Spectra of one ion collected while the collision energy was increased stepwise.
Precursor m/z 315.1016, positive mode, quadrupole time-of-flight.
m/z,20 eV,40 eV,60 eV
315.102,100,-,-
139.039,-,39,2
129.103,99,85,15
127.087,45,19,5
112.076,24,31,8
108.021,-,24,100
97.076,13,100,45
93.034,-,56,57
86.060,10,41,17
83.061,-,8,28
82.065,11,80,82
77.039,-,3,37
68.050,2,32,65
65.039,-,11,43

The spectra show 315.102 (C13H19N2O5S+) as the strongest signal at low energy, with 108.021 (C6H4O2+) taking its place at high energy.
adduct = [M+H]+
fragments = 129.103 C6H13N2O+, 127.087 C6H11N2O+, 112.076 C6H10NO+, 108.021 C6H4O2+, 97.076 C5H9N2+, 93.034 C6H5O+, 86.060 C4H8NO+, 83.061 C4H7N2+
formula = C13H18N2O5S
smiles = COc1cccc(O)c1S(=O)(=O)N1CC(NC2COC2)C1
